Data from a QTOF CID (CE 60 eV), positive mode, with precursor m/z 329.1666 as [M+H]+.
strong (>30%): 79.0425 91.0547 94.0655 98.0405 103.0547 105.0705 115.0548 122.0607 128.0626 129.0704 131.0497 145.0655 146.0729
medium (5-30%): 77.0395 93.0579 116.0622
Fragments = 146.0729 C10H10O+; 128.0626 C10H8+; 103.0547 C8H7+; 98.0405 C5H5FN+; 91.0547 C7H7+
Formula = C19H21FN2O2
Rdbe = 10
Smiles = COc1cc(C2(C(=O)NC(C)c3ccncc3F)CC2)ccc1C
